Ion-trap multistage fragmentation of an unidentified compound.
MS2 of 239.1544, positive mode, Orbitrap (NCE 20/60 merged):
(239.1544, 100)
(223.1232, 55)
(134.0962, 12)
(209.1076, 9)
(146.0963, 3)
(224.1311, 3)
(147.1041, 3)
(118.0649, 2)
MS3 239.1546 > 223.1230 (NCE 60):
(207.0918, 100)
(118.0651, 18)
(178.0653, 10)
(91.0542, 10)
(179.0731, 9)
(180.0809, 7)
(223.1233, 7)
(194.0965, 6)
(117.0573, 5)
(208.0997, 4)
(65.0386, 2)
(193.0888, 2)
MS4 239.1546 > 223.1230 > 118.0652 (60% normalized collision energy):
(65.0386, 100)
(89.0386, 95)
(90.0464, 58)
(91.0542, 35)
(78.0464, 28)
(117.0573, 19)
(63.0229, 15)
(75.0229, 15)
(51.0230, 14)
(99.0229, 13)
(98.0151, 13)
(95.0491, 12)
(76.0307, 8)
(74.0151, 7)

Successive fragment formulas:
C16H19N2+ -(CH4)-> C15H15N2+ -(C7H7N)-> C8H8N+
{"adduct": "[M]+", "formula": "C16H19N2+", "smiles": "CN(C)c1ccc(C=Cc2cccc[n+]2C)cc1"}
